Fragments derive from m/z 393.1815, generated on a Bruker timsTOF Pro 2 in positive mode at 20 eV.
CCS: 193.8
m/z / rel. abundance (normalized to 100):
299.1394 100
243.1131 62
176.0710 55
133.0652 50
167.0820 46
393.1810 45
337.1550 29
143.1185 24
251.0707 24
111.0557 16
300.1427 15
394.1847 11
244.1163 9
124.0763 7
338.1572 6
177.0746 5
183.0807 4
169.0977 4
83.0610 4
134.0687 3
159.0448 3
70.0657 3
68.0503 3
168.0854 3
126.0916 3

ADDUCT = [M+H]+
FORMULA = C23H24N2O4
FRAGMENTS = 337.1550 C20H21N2O3+, 299.1394 C17H19N2O3+, 251.0707 C16H11O3+, 243.1131 C14H15N2O2+, 176.0710 C10H10NO2+, 167.0820 C8H11N2O2+, 143.1185 C7H15N2O+, 133.0652 C9H9O+
SMILES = CCC(=O)N1CCC(NC(=O)c2oc3ccccc3c2COc2ccccc2)C1
